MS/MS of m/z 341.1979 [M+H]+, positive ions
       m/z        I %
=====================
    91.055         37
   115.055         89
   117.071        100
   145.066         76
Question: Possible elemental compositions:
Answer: C13H30Cl2N6 (-0.8 ppm), C11H26ClFN8O (+1.2 ppm), C19H24N4O2 (+2.1 ppm), C14H22F2N8 (-8.6 ppm); 39 CHNOPSFCl formulas within 10 ppm
Question: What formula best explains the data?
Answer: C19H24N4O2
Question: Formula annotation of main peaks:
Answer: 145.066 C10H9O+, 117.071 C9H9+, 115.055 C9H7+, 91.055 C7H7+
Question: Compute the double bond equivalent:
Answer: 10
Question: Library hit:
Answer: 4-(2,3-dihydro-1H-indene-5-carbonyl)-2-[3-(propan-2-yl)-1H-1,2,4-triazol-5-yl]morpholine
Question: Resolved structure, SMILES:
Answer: CC(C)c1n[nH]c(C2CN(C(=O)c3ccc4c(c3)CCC4)CCO2)n1
Question: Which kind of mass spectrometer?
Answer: Bruker timsTOF Pro 2
Question: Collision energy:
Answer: 60 eV
Question: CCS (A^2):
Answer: 185.9
